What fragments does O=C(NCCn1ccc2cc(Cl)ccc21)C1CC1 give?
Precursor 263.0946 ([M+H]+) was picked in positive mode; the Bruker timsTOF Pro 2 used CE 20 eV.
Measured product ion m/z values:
<5%: 69.035 [C4H5O+]. 5-30%: 195.069 [C10H12ClN2+] / 246.069 [C14H13ClNO+] / 263.096 [C14H16ClN2O+]. >30%: 112.077 [C6H10NO+].
CCS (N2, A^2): 156.5
